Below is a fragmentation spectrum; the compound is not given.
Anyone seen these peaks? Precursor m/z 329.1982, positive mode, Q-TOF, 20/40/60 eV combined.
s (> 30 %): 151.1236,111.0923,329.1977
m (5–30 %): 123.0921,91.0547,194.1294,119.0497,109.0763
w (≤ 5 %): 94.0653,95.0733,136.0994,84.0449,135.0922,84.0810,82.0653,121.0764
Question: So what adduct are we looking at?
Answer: [M+H]+
Question: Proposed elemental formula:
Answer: C18H24N4O2
Question: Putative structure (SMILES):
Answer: CCC(NC(=O)NC1COc2ccccc21)c1c(C)nn(C)c1C
